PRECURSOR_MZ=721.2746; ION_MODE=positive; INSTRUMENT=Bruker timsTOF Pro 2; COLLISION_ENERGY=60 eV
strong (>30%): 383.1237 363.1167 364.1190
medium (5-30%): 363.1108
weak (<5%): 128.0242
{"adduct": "[2M+H]+", "formula": "C18H21ClN4O2", "smiles": "CN(Cc1cc(Cl)cn1C)C(=O)C1CCCN1C(=O)c1ccccn1", "name": "(2S)-N-[(4-chloro-1-methyl-1H-pyrrol-2-yl)methyl]-N-methyl-1-(pyridine-2-carbonyl)pyrrolidine-2-carboxamide"}
